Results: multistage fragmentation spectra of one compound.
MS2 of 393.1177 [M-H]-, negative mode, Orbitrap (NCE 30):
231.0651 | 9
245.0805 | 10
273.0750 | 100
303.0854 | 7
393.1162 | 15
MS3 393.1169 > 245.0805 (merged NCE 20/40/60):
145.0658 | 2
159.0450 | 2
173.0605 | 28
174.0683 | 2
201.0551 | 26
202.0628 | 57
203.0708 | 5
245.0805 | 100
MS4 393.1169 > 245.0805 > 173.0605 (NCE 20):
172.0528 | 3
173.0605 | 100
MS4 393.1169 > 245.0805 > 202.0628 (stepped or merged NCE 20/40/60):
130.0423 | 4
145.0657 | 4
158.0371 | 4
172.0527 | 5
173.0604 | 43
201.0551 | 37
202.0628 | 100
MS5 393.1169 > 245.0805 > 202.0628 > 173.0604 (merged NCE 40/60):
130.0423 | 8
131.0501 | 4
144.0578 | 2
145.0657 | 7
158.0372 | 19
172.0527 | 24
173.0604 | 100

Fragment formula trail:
C19H21O9- -(C5H8O5)-> C14H13O4- -(C3H4O2)-> C11H9O2-
C19H21O9- -(C5H8O5)-> C14H13O4- -(C2H3O)-> C12H10O3- -(CHO)-> C11H9O2-
Molecular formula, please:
C19H22O9
Chemical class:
Carbohydrates and carbohydrate conjugates
Biosynthesis-based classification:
Polyketides / Chromanes
What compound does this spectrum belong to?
Aloeresin B
2D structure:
CC(=O)Cc1cc(=O)c2c(C)cc(O)c(C3OC(CO)C(O)C(O)C3O)c2o1
Reported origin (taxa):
Aloe vera, Aloe ferox, Aloe arborescens, Aloe africana and 25 more
